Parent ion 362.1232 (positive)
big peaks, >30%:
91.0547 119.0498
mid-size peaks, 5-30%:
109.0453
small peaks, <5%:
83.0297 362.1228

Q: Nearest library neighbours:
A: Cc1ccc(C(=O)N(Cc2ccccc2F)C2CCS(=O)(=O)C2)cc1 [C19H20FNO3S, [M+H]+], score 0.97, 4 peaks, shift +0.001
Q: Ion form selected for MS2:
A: [M+H]+
Q: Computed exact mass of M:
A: 361.1148
Q: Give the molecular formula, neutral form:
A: C19H20FNO3S
Q: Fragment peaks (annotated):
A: 109.0453 C7H6F+; 91.0547 C7H7+
Q: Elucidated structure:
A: Cc1ccccc1C(=O)N(Cc1ccccc1F)C1CCS(=O)(=O)C1
Q: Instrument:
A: Bruker timsTOF Pro 2
Q: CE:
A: stepped 20/40/60 eV
Q: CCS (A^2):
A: 178.2
